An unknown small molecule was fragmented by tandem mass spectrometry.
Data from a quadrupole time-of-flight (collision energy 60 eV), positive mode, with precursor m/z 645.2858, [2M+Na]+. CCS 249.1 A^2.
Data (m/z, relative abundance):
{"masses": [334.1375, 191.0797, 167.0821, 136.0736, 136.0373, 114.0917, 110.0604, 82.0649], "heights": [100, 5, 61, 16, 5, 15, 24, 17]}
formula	C14H21N3O5
smiles	O(C)CC1(C(=O)NC)CCCN1C(=O)c1cc(COC)on1
name	2-(methoxymethyl)-1-[5-(methoxymethyl)-1,2-oxazole-3-carbonyl]-N-methylpyrrolidine-2-carboxamide
